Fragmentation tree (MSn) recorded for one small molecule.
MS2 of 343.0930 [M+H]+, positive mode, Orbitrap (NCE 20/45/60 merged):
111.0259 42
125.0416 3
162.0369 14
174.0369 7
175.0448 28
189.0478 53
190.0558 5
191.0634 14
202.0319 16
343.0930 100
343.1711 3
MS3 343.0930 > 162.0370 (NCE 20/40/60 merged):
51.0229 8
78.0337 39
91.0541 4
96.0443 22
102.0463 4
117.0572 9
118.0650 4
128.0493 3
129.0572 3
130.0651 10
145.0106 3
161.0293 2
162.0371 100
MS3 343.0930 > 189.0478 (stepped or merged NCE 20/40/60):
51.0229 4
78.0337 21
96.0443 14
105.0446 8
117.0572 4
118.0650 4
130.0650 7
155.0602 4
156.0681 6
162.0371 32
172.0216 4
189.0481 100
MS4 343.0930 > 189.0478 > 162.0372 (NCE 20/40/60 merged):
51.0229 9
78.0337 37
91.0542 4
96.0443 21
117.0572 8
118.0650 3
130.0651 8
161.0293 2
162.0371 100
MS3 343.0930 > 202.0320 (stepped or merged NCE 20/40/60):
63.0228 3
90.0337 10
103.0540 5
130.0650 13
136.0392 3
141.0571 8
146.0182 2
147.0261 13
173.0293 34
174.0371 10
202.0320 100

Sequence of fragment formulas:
C18H19N2OS2+ -(C9H11NOS)-> C9H8NS+
C18H19N2OS2+ -(C8H10OS)-> C10H9N2S+ -(CHN)-> C9H8NS+
C18H19N2OS2+ -(C7H11NS)-> C11H8NOS+
Which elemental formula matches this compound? C18H18N2OS2. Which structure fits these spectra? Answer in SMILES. Cc1ccsc1CCC(=O)NCc1ccnc(-c2ccsc2)c1.
